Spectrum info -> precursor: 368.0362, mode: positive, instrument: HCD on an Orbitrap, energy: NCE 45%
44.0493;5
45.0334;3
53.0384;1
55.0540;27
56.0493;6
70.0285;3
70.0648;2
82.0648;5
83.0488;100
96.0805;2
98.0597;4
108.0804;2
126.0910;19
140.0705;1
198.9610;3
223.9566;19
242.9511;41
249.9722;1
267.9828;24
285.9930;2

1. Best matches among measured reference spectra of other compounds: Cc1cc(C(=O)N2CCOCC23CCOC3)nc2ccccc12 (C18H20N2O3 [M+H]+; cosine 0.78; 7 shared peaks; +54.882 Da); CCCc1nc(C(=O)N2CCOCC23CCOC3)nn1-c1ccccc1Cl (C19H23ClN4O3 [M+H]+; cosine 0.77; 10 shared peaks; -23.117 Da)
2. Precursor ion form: [M+H]+
3. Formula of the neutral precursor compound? C13H14BrN5O3
4. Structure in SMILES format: O=C(c1nc2ncc(Br)cn2n1)N1CCOCC12CCOC2
